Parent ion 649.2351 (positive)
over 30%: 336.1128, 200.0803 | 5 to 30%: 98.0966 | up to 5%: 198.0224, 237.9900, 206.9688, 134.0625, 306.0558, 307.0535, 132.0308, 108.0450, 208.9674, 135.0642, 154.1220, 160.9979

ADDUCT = [2M+Na]+
FORMULA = C17H16FN3O2
PRECURSOR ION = C34H32F2N6NaO4+
RDBE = 11
SMILES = N#CCCCOc1cccnc1NC(=O)Cc1cccc(F)c1
INSTRUMENT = Bruker timsTOF Pro 2
COLLISION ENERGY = 60 eV
CCS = 247.7
